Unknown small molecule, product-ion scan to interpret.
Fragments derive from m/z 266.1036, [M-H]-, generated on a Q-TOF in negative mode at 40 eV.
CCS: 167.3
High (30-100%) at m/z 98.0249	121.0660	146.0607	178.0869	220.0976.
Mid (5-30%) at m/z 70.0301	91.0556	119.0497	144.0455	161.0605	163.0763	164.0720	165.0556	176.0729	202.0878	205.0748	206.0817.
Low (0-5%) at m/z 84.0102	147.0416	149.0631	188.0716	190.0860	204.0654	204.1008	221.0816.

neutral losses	CH2O2 (formic acid (or H2O + CO)) to 220.0976
formula	C13H17NO5
groups	carboxylic acid, amide, alcohol, methoxy, benzene ring
smiles	COCc1ccc(C(=O)NCC(C)(O)C(=O)O)cc1
